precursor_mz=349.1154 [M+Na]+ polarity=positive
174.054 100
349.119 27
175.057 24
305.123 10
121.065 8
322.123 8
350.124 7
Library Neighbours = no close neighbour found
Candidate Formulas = C18H18N2O4 (-1.5 ppm), C11H15FN8O3 (+3.3 ppm), C19H14N6 (-5.6 ppm), C17H23ClO4 (-7.1 ppm); 57 CHNOPSFCl formulas within 10 ppm
Formula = C18H18N2O4
Rdbe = 11
Smiles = Cc1cc(C)nc(C(=O)N2CCOc3ccccc3C2C(=O)O)c1
Instrument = Bruker timsTOF Pro 2
Collision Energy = 20 eV
Ccs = 180.2
